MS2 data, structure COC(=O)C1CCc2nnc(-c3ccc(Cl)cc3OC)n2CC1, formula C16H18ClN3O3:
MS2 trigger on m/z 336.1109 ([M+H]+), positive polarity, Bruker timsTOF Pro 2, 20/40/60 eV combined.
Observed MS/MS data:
154.0070 3
168.0222 4
222.0440 5 C10H9ClN3O+
234.0436 6 C11H9ClN3O+
235.0508 4
246.0440 13 C12H9ClN3O+
260.0596 10 C13H11ClN3O+
261.0668 9
262.0737 5 C13H13ClN3O+
276.0906 23 C14H15ClN3O+
304.0856 3 C15H15ClN3O2+
336.1125 100 C16H19ClN3O3+
Collision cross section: 177.9
